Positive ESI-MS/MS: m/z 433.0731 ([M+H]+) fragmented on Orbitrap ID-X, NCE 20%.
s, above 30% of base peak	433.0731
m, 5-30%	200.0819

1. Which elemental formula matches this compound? C19H17ClN4O4S
2. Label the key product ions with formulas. 200.0819 C11H10N3O+
3. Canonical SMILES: COc1ccc(Cl)cc1S(=O)(=O)N1CC(n2nc(-c3ccncc3)ccc2=O)C1
